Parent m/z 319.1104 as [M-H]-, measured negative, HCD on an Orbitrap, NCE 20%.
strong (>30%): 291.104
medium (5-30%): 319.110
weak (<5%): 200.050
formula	C17H13FN6
smiles	Cc1ccc(-n2nnnc2-c2cn[nH]c2-c2ccc(F)cc2)cc1
